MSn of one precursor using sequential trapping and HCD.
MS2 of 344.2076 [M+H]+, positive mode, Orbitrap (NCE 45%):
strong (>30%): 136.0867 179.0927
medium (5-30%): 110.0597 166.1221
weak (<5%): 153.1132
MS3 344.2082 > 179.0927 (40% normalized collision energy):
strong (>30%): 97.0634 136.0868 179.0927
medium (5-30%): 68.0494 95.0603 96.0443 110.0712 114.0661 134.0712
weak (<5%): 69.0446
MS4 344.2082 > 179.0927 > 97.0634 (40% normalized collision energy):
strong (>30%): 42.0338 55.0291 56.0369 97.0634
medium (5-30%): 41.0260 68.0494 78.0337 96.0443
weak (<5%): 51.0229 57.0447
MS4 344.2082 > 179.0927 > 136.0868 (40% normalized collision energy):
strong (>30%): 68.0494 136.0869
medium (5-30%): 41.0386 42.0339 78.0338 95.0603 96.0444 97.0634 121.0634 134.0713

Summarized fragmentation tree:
C18H26N5O2+ -(C10H15NO)-> C8H11N4O+ -(C4H4NO)-> C4H7N3+
C18H26N5O2+ -(C10H15NO)-> C8H11N4O+ -(CHNO)-> C7H10N3+
1. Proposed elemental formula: C18H25N5O2
2. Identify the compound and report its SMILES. Cc1nc2n(n1)CC(NC(=O)Nc1cccc(OCC(C)C)c1)CC2
